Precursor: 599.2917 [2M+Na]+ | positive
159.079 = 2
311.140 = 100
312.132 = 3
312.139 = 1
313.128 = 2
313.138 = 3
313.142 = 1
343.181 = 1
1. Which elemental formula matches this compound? C13H24N2O3S
2. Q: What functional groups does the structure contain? amide; sulfonamide; pyrrolidine
3. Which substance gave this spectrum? N-methyl-N-[2-(2-methyl-octahydro-1H-indol-1-yl)-2-oxoethyl]methanesulfonamide
4. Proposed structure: CC1CC2CCCCC2N1C(=O)CN(C)S(C)(=O)=O
5. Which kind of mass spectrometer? Bruker timsTOF Pro 2
6. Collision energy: 60 eV
7. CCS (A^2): 241.0
